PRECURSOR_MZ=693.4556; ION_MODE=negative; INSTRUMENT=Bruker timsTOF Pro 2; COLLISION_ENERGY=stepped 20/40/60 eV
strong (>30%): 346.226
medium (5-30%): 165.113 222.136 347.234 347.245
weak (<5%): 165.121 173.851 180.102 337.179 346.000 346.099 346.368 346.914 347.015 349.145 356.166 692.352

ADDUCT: [2M-H]-
FORMULA: C18H29N5O2
FRAGMENTS: 346.226 C18H28N5O2-, 222.136 C10H16N5O-, 180.102 C10H14NO2-
GROUPS: amide, piperidine
SMILES: n1c(C2CCCN(C(=O)CNC(=O)CCC3CCCC3)C2)n[nH]c1C
